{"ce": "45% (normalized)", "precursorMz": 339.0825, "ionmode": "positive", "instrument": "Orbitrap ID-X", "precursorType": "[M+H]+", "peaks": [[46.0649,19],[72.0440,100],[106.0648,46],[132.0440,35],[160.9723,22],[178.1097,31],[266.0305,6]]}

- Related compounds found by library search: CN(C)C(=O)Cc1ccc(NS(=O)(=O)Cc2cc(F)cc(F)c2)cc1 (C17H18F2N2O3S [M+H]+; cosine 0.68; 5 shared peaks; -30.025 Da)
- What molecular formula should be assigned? C15H18N2O3S2
- What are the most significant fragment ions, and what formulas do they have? 178.1097 C10H14N2O+, 160.9723 C5H5O2S2+, 132.0440 C8H6NO+, 106.0648 C7H8N+, 72.0440 C3H6NO+
- Index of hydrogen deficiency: 8
- Functional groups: amide, aniline nitrogen, sulfonamide, benzene ring, thiophene
- Annotated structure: Cc1ccc(S(=O)(=O)Nc2ccc(CC(=O)N(C)C)cc2)s1
